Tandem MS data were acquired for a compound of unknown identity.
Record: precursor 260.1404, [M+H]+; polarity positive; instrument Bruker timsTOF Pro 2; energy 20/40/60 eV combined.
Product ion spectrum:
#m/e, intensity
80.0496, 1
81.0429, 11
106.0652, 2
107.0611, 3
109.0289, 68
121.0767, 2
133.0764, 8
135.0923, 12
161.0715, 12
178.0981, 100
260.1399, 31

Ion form [M+H]+; neutral M computed as 260.1404 - 1.0073 = 259.1331.
Mass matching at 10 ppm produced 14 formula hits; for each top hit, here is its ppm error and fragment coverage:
C11H18FN3O3 -0.4 ppm, 40%
C14H17N3O2 +4.0 ppm, 95%
C9H18ClN7 +7.3 ppm, 60%
C11H21N3O2S -9.0 ppm, 40%
C7H14FN9O +10.0 ppm, 64%
Fragments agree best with C14H17N3O2, which has 8 rings plus double bonds and a +4.0 ppm error.
Formulas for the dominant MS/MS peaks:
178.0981 C9H12N3O+, loss of C5H6O
161.0715 C9H9N2O+, loss of C5H9NO
135.0923 C8H11N2+, loss of C6H7NO2
133.0764 C8H9N2+, loss of C6H9NO2
109.0289 C6H5O2+, loss of C8H13N3
Possible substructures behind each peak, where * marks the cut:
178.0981 *C(=O)N1CCCC(c2ccn[nH]2)C1
135.0923 *CCCC(C*)c1ccn[nH]1
133.0764 *CCCC(C*)c1ccn[nH]1
109.0289 *C(=O)c1occc1C
Spectrum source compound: Cc1ccoc1C(=O)N1CCCC(c2ccn[nH]2)C1, C14H17N3O2.
